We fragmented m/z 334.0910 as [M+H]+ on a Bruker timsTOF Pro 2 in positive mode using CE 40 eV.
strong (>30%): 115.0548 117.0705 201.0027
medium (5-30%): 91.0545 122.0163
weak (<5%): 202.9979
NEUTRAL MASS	333.0835
PRECURSOR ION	C17H17FNO3S+
FRAGMENTS	201.0027 C8H6FO3S+; 122.0163 C7H3FO+; 115.0548 C9H7+; 91.0545 C7H7+
DIAGNOSTIC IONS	91.0545 = benzyl/tropylium
FORMULA	C17H16FNO3S
RDBE	10
SMILES	CS(=O)(=O)c1ccc(F)c(C(=O)NCC2Cc3ccccc32)c1
